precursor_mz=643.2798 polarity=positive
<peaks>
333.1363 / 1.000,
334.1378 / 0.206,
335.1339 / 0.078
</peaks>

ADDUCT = [2M+Na]+
FORMULA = C14H22N4O2S
PRECURSOR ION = C28H44N8NaO4S2+
INSTRUMENT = Bruker timsTOF Pro 2
COLLISION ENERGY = 40 eV
CCS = 251.8
